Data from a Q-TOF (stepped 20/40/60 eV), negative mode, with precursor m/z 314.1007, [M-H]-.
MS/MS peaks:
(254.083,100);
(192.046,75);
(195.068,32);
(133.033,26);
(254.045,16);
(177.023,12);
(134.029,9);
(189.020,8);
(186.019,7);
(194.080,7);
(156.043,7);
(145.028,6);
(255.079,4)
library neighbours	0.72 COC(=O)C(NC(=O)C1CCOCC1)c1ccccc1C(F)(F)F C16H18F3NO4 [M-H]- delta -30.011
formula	C15H16F3NO3
fragments	254.083 C15H12NO3-, 254.045 C12H7F3NO2-, 195.068 C13H9NO-, 145.028 C9H5O2-
smiles	COC(=O)C(NC(=O)C1CCC1)c1ccccc1C(F)(F)F
